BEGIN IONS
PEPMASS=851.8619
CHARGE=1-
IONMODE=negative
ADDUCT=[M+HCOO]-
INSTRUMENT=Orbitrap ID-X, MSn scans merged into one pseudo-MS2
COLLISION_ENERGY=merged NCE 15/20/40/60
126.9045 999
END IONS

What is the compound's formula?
C18H24I3N3O9
Are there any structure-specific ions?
126.9045 = iodide
Name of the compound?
ioversol
SMILES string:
O=C(NCC(O)CO)c1c(I)c(C(=O)NCC(O)CO)c(I)c(N(CCO)C(=O)CO)c1I
